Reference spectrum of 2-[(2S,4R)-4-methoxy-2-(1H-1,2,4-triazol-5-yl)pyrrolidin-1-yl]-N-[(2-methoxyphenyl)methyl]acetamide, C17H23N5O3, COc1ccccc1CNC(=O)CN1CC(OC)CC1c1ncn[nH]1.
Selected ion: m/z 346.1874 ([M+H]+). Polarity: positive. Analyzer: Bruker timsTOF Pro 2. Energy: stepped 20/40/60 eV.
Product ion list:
181.1092 = 100.0 | 346.1880 = 44.3 | 86.0603 = 21.5 | 121.0654 = 20.6 | 91.0548 = 20.2 | 120.0563 = 7.4 | 149.0829 = 5.8 | 277.1551 = 5.6 | 96.0561 = 4.4 | 224.1145 = 3.0 | 112.0762 = 2.2 | 93.0704 = 2.1 | 80.0497 = 2.1
CCS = 183.4
